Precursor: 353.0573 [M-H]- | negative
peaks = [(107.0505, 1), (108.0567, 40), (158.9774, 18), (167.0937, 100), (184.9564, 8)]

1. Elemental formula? C15H16Cl2N4O2
2. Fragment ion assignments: 167.0937 C7H11N4O-; 158.9774 C7H5Cl2-; 108.0567 C5H6N3-
3. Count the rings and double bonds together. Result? 9
4. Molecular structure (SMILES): n1cnc(C2CCC(CNC(=O)Cc3cc(Cl)ccc3Cl)O2)[nH]1
5. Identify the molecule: 2-(2,5-dichlorophenyl)-N-{[(2R,5S)-5-(1H-1,2,4-triazol-5-yl)oxolan-2-yl]methyl}acetamide
6. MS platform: Bruker timsTOF Pro 2
7. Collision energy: 40 eV
8. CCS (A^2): 185.1
